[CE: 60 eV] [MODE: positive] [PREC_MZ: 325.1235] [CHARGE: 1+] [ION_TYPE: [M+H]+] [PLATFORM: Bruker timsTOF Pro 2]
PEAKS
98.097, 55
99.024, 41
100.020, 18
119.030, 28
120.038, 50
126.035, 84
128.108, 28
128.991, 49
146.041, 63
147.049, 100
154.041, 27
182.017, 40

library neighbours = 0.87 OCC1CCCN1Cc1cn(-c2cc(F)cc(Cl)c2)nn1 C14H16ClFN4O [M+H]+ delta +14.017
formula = C15H18ClFN4O
precursor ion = C15H19ClFN4O+
fragments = 128.991 C6H3ClF+; 128.108 C7H14NO+; 98.097 C6H12N+
smiles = CC1(O)CCCN(Cc2cn(-c3ccc(F)c(Cl)c3)nn2)C1
name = 1-{[1-(3-chloro-4-fluorophenyl)-1H-1,2,3-triazol-4-yl]methyl}-3-methylpiperidin-3-ol
